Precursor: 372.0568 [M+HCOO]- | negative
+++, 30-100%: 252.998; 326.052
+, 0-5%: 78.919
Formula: C13H18BrN3O2. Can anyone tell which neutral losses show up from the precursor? CH2O2 (formic acid from the adduct) to 326.052. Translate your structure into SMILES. CNC(=O)CC1(O)CCCN(c2cncc(Br)c2)C1. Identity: 2-[1-(5-bromopyridin-3-yl)-3-hydroxypiperidin-3-yl]-N-methylacetamide. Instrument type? Bruker timsTOF Pro 2. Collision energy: 20 eV. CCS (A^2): 176.5.
